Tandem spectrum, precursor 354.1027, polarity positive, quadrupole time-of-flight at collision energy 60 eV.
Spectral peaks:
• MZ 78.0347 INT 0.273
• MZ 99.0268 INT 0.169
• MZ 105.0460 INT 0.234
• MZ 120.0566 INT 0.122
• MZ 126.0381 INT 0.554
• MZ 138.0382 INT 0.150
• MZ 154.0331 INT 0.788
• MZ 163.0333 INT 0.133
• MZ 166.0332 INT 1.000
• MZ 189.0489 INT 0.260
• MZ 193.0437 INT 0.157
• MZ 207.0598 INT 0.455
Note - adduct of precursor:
[M+H]+
What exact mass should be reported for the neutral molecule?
353.0946
Based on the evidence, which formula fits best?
C17H15N5O2S
Resolved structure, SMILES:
Cc1sc2[nH]c(CCc3nc(-c4ccccn4)no3)nc(=O)c2c1C
